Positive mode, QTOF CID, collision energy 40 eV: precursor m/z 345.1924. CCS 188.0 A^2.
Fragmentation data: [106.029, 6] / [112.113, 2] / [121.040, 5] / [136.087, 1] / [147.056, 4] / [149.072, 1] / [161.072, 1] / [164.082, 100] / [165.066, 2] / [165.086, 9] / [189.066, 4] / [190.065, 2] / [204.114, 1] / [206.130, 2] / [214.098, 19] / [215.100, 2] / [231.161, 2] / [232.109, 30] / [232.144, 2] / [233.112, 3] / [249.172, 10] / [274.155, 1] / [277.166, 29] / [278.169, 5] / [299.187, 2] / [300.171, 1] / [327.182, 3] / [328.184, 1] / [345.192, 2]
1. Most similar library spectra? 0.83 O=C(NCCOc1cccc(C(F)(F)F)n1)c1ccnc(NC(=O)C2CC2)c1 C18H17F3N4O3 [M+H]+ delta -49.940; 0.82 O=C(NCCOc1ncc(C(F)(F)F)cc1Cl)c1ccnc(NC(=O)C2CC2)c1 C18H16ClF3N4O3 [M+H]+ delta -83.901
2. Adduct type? [M+H]+
3. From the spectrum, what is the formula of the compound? C18H24N4O3
4. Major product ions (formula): 277.166 C14H21N4O2+; 249.172 C13H21N4O+; 232.109 C12H14N3O2+; 214.098 C12H12N3O+; 189.066 C10H9N2O2+; 164.082 C8H10N3O+; 121.040 C6H5N2O+; 106.029 C6H4NO+
5. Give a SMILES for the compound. CC(C)CC1C(=O)NCCN1C(=O)c1ccnc(NC(=O)C2CC2)c1
